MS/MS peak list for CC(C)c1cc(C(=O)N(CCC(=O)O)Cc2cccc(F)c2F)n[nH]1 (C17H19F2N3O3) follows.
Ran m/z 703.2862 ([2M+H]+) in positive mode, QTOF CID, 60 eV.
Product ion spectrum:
127.0358 -> I=31
137.0715 -> I=100
156.0623 -> I=7
166.0983 -> I=18
292.1260 -> I=20
CCS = 256.8
